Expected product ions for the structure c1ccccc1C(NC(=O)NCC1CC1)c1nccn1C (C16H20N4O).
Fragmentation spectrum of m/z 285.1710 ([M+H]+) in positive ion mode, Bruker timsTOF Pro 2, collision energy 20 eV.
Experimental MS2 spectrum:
Low: 153.103, 181.098
Mid: 188.119
High: 171.093, 214.098
